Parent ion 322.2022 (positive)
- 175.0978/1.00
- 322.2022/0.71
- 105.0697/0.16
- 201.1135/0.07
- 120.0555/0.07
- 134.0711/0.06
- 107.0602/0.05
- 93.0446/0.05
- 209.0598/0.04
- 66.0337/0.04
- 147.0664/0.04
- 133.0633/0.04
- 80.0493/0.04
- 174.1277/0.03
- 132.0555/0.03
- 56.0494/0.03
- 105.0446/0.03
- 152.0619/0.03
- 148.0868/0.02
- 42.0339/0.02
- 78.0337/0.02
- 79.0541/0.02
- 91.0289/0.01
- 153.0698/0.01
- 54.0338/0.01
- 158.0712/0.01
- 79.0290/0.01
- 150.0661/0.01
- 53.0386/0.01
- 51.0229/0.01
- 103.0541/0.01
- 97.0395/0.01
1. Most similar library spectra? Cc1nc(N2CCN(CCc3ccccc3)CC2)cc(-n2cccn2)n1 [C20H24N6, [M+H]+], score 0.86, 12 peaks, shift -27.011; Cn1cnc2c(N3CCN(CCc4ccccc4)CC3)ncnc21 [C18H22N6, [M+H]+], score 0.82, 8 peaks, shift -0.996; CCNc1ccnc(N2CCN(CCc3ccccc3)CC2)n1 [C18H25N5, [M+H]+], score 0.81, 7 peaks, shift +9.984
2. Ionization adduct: [M+H]+
3. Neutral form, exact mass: 321.1953
4. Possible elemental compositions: C11H24F5N5 (-0.8 ppm), C19H23N5 (-1.3 ppm), C18H27NO4 (+2.8 ppm), C16H32FNS2 (-3.4 ppm), C16H29F2NOS (+3.5 ppm); 8 CHNOPSFCl formulas within 5 ppm
5. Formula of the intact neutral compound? C19H23N5
6. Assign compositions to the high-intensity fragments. 201.1135 C11H13N4+; 175.0978 C9H11N4+; 105.0697 C8H9+
7. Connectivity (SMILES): Cc1cc2c(N3CCN(CCc4ccccc4)CC3)nccn2n1
8. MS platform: Orbitrap ID-X, MSn scans merged into one pseudo-MS2
9. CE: stepped or merged NCE 15/20/30/40/60
